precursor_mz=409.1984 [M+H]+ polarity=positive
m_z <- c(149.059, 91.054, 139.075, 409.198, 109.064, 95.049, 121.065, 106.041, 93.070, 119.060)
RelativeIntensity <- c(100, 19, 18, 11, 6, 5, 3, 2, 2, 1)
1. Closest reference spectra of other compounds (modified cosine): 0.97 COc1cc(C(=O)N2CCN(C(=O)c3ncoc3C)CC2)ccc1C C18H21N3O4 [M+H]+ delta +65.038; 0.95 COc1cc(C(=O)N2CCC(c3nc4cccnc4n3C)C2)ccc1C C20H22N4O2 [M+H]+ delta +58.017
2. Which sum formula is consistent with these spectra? C21H24N6O3
3. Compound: 1-{5,7-dimethyl-[1,2,4]triazolo[1,5-a]pyrimidine-2-carbonyl}-4-(3-methoxy-4-methylbenzoyl)piperazine
4. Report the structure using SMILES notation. COc1cc(C(=O)N2CCN(C(=O)c3nc4nc(C)cc(C)n4n3)CC2)ccc1C
5. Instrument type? Orbitrap ID-X
6. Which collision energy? merged NCE 20/30/60
